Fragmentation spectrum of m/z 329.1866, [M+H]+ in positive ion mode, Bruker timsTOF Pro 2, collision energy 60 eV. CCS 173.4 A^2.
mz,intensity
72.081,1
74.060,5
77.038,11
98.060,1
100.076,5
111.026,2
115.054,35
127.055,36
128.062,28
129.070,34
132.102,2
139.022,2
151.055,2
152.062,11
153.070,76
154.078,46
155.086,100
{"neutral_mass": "328.1787", "precursor_ion": "C19H25N2O3+", "fragments": "155.086 C12H11+; 154.078 C12H10+; 153.070 C12H9+", "diagnostic_ions": "100.076 = methylene-morpholinium; 77.038 = phenyl", "formula": "C19H24N2O3", "rdbe": "9", "groups": "methoxy; urea; benzene ring; morpholine", "smiles": "COCC1CN(C(=O)NC(C)c2cccc3ccccc23)CCO1"}
